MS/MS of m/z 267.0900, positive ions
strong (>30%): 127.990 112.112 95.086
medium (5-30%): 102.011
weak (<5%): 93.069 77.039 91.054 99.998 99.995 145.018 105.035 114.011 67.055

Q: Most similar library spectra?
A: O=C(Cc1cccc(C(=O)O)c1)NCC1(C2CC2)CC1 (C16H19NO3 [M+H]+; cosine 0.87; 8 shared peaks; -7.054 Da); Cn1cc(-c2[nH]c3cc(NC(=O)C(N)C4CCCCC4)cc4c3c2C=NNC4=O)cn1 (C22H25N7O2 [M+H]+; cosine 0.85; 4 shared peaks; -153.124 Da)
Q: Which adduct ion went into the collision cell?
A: [M+H-CH3OH]+
Q: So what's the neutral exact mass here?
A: 298.1084
Q: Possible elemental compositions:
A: C7H19ClN8OS (-0.6 ppm), C14H19ClN2O3 (+1.7 ppm), C12H15FN4O4 (+4.0 ppm), C10H12F2N8O (-4.3 ppm); 39 CHNOPSFCl formulas within 10 ppm
Q: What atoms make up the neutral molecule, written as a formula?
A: C14H19ClN2O3
Q: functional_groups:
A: ester, amide, methoxy, aryl chloride
Q: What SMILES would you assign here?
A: COC(=O)C1(CNC(=O)c2cc(Cl)c[nH]2)CCCCC1
Q: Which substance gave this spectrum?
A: methyl 1-{[(4-chloro-1H-pyrrol-2-yl)formamido]methyl}cyclohexane-1-carboxylate
Q: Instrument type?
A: Bruker timsTOF Pro 2
Q: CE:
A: 40 eV
Q: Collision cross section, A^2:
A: 170.4
